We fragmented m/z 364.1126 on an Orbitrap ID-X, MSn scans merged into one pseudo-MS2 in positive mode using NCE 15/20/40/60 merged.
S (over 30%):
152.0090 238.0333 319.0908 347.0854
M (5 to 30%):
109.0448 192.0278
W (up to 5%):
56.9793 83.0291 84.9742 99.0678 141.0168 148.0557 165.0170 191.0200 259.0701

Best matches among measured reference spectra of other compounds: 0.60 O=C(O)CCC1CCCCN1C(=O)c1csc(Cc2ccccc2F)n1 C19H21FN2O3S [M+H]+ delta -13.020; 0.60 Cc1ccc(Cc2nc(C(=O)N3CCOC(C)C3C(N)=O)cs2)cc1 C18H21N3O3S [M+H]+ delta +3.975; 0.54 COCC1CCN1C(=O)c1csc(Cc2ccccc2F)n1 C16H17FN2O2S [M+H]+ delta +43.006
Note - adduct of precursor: [M+H]+
Formula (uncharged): C17H18FN3O3S
Canonical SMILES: CC1OCCN(C(=O)c2csc(Cc3ccccc3F)n2)C1C(N)=O
